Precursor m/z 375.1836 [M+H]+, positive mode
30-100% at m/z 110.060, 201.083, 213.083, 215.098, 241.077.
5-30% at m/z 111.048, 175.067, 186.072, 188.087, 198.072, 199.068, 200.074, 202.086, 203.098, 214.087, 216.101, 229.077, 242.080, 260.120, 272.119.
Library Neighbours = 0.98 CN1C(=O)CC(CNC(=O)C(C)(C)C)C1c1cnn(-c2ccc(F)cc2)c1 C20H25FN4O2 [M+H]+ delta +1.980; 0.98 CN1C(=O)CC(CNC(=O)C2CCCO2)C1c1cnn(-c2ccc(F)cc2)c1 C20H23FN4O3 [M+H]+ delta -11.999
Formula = C19H23FN4O3
Fragments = 241.077 C14H10FN2O+, 215.098 C13H12FN2+, 213.083 C13H10FN2+
Smiles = COC(C)C(=O)NCC1CC(=O)N(C)C1c1cnn(-c2ccc(F)cc2)c1
Instrument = Bruker timsTOF Pro 2
Collision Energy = 40 eV
Ccs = 195.9
